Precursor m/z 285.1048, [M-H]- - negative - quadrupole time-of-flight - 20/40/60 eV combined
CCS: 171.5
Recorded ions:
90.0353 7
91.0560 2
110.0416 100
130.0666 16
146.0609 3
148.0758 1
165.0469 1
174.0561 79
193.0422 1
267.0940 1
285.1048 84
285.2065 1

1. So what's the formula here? C16H15FN2O2
2. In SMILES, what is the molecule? Cc1ccc(C(=O)NCC(=O)Nc2ccc(F)cc2)cc1
3. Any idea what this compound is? N-(4-fluorophenyl)-2-[(4-methylphenyl)formamido]acetamide
